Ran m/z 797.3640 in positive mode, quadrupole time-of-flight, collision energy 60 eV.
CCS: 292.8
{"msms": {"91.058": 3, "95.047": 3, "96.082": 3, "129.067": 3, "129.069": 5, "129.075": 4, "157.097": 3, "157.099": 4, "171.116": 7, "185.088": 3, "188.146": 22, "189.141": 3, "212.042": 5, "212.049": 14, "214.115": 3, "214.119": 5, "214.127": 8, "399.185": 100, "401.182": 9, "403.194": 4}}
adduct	[2M+H]+
formula	C21H26N4O2S
fragments	399.185 C21H27N4O2S+, 171.116 C13H15+, 129.069 C10H9+
smiles	O=C(Nc1nnc(C2CCOCC2)s1)N1CC(c2ccccc2)C2(CCC2)C1
